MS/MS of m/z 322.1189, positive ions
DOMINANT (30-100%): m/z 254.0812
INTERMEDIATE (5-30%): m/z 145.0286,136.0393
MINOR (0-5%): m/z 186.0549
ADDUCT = [M+H]+
CANDIDATE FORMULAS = C9H17FN7O3P (+0.5 ppm), C18H15N3O3 (+0.9 ppm), C15H16FN3O4 (-2.7 ppm), C13H16ClN7O (+3.5 ppm), C7H18ClF2N7O3 (-3.6 ppm); 25 CHNOPSFCl formulas within 5 ppm
FORMULA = C18H15N3O3
GROUPS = amide; benzene ring; furan; pyrazole
SMILES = O=C(NCC(c1ccco1)n1cccn1)c1cc2ccccc2o1
INSTRUMENT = Orbitrap ID-X
COLLISION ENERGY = 15% (normalized)
